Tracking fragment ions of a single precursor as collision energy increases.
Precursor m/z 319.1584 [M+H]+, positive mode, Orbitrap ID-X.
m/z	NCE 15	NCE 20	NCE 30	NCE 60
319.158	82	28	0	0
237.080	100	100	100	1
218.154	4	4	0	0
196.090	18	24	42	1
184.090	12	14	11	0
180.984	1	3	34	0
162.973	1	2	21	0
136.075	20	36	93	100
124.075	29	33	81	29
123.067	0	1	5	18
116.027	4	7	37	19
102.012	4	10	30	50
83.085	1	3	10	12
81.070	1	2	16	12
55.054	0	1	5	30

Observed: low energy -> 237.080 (C10H13N4OS+) base peak; high energy -> 136.075 (C8H10NO+) base peak.
{"fragments": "237.080 C10H13N4OS+, 196.090 C9H14N3S+, 184.090 C8H14N3S+, 136.075 C8H10NO+, 124.075 C7H10NO+, 116.027 C3H6N3S+, 102.012 C2H4N3S+, 83.085 C6H11+", "formula": "C16H22N4OS", "smiles": "COc1cccc(NCc2n[nH]c(=S)n2C2CCCCC2)c1"}
